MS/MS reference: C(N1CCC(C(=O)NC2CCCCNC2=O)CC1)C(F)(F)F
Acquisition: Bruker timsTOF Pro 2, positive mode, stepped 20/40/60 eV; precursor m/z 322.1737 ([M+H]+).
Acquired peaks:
- MODERATE: 84.0809 [C5H10N+] / 110.0216 [C3H3F3N+] / 112.0370 [C3H5F3N+] / 138.0529 [C5H7F3N+] / 176.0683 [C8H9F3N+]
- MAJOR: 166.0841 [C7H11F3N+] / 194.0792 [C8H11F3NO+] / 322.1743 [C14H23F3N3O2+]
Ion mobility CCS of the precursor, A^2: 170.9
